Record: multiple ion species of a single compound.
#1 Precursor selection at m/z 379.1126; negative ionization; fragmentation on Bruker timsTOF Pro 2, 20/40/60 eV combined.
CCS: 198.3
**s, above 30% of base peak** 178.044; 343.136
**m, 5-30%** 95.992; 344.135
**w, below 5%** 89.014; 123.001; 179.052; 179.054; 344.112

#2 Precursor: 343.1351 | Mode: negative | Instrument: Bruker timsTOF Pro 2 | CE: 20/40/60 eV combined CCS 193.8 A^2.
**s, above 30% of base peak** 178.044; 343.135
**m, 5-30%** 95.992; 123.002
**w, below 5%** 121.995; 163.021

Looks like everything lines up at 344.1432 from 379.1126 as [M+Cl]-, 344.1424 from 343.1351 as [M-H]- neutral.
FORMULA: C16H20N6OS
FRAGMENTS: from the [M+Cl]- precursor, 343.136 C16H19N6OS-, 178.044 C8H8N3S-
SMILES: CCc1nc(NCc2nnc(C3CCOCC3)[nH]2)c2ccsc2n1
NAME: 2-ethyl-N-{[5-(oxan-4-yl)-4H-1,2,4-triazol-3-yl]methyl}thieno[2,3-d]pyrimidin-4-amine
